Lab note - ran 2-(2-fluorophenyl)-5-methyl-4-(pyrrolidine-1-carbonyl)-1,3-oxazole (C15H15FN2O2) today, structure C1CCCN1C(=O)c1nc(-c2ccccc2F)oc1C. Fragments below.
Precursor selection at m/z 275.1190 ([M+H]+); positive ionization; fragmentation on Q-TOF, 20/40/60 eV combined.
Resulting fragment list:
107.0299 21, 134.0410 100 [C8H5FN+], 162.0358 21 [C9H5FNO+], 176.0514 7 [C10H7FNO+], 204.0464 67 [C11H7FNO2+], 275.1198 49 [C15H16FN2O2+]
Collision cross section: 161.1
